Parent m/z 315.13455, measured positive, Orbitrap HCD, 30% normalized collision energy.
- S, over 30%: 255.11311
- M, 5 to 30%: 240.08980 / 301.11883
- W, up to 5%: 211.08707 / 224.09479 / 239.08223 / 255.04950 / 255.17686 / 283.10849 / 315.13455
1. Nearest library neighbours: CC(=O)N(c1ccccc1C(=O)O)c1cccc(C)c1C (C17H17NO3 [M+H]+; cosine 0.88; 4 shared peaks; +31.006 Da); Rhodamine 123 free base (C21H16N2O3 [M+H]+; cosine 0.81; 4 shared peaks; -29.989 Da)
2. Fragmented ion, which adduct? [M+H]+
3. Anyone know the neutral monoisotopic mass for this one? 314.1267
4. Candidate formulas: C11H24Cl2N4O2 (-1.1 ppm), C14H19FN2O5 (-1.7 ppm), C17H18N2O4 (+2.0 ppm), C18H14N6 (-2.3 ppm), C15H23O5P (-3.3 ppm); 22 CHNOPSFCl formulas within 5 ppm
5. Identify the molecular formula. C17H18N2O4
6. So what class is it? Organoheterocyclic compounds > Indoles and derivatives > Pyridoindoles
7. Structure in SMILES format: CCc1c(C(=O)OC)ncc2[nH]c3cc(OC)c(OC)cc3c12
8. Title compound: DMCM
